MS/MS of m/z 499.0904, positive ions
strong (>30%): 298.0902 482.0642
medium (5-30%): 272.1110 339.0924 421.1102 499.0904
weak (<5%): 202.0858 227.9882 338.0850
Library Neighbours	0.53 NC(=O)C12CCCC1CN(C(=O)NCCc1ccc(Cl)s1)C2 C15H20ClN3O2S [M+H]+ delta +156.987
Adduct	[M+H]+
Formula	C25H23ClN2O3S2
Fragments	482.0642 C25H21ClNO3S2+; 338.0850 C19H16NO3S+; 298.0902 C17H16NO2S+; 272.1110 C16H18NOS+; 227.9882 C9H7ClNO2S+; 202.0858 C12H12NO2+
Neutral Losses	H3N (ammonia) to 482.0642
Class	Morpholines
Name	GNE-140
Smiles	O=C1NC(c2ccc(N3CCOCC3)cc2)(c2ccsc2)CC(O)=C1Sc1ccccc1Cl
Instrument	Orbitrap ID-X
Collision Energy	NCE 20
